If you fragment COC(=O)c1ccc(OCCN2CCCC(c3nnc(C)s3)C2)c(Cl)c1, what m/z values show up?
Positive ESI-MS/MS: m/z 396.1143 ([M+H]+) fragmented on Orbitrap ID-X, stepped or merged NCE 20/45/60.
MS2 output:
68.0494 16 C4H6N+
82.0650 13 C5H8N+
83.0729 41 C5H9N+
110.0964 50 C7H12N+
167.0639 13 C8H11N2S+
210.1061 40 C10H16N3S+
256.0735 30 C12H15ClNO3+
396.1147 100 C18H23ClN3O3S+
